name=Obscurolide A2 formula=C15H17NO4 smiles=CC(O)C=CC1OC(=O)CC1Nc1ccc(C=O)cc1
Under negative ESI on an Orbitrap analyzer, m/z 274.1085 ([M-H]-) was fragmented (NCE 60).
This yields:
119.0374  0.07 (C7H5NO-)
119.0499  0.02 (C8H7O-)
120.0451  1.00 (C7H6NO-)
133.0656  0.07 (C9H9O-)
145.0292  0.02 (C9H5O2-)
160.0765  0.04 (C10H10NO-)
